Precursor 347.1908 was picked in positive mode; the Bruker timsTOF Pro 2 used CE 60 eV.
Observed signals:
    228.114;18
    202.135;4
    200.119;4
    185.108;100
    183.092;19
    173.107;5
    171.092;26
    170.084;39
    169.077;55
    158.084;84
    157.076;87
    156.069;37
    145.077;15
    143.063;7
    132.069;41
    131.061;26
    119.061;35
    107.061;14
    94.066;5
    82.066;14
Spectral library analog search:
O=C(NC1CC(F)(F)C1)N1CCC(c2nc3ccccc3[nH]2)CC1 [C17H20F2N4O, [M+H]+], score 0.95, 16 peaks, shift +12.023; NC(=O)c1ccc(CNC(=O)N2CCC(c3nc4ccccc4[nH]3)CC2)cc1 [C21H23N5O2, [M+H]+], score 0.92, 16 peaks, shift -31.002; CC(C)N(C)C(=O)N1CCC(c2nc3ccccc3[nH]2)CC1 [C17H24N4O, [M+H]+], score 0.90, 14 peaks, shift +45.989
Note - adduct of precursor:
[M+H]+
So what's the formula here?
C18H26N4OS
Q: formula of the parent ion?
C18H27N4OS+
Deduced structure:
c12ccccc1[nH]c(C1CCN(C(=O)NC(CC)CSC)CC1)n2
